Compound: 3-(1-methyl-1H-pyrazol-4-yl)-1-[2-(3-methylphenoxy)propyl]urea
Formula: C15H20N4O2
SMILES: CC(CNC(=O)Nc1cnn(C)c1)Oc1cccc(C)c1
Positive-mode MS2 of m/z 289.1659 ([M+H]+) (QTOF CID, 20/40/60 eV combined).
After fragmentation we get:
[69.045 40] = C3H5N2+
[81.045 49] = C4H5N2+
[82.052 28] = C4H6N2+
[96.056 96] = C4H6N3+
[97.040 22] = C4H5N2O+
[98.071 92] = C4H8N3+
[124.051 507] = C5H6N3O+
[166.123 143] = C10H16NO+
[181.109 1000] = C8H13N4O+
[289.166 46] = C15H21N4O2+
